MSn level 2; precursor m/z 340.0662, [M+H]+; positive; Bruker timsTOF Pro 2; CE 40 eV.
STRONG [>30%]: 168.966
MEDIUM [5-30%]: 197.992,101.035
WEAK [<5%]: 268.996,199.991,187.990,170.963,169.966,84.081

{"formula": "C14H18BrN3O2", "smiles": "C1CC1CN(Cc1cccc(Br)c1)C(=O)CNC(N)=O"}
